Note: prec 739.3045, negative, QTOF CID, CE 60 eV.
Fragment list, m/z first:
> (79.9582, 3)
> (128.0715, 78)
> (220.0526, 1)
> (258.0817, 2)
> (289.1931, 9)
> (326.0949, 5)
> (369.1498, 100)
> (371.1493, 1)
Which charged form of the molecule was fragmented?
[2M-H]-
Elemental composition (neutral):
C17H26N2O5S
IHD?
6
Connectivity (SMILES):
CC(C)Oc1ccc(CCNS(=O)(=O)N2CCC(C(=O)O)CC2)cc1
